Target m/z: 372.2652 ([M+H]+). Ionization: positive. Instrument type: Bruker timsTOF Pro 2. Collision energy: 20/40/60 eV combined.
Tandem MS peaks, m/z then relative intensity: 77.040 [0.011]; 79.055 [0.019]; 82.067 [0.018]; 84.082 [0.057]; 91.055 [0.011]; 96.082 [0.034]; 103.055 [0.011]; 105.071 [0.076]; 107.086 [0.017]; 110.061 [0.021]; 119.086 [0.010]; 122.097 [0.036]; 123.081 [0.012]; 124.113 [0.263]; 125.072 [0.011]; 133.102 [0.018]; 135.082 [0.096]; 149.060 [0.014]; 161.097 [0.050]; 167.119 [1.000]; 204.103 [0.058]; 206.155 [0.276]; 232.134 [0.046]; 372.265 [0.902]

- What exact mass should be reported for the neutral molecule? 371.2573
- Elemental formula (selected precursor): C22H34N3O2+
- Propose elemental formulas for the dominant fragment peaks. 206.155 C13H20NO+; 204.103 C12H14NO2+; 167.119 C9H15N2O+; 161.097 C11H13O+; 135.082 C9H11O+; 124.113 C8H14N+; 105.071 C8H9+; 84.082 C5H10N+
- Fragment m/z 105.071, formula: C8H9+
- Identify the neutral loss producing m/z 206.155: C9H14N2O
- Which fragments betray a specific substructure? 84.082 = tetrahydropyridinium (piperidine type)
- Proposed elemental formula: C22H33N3O2
- RDBE: 8
- Which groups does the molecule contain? tertiary amine; urea; benzene ring; piperidine
- Putative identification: N-(1-cyclopropylpiperidin-4-yl)-4-(3,4-dimethylphenoxy)piperidine-1-carboxamide
- Please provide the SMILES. C1CC(NC(=O)N2CCC(Oc3ccc(C)c(C)c3)CC2)CCN1C1CC1
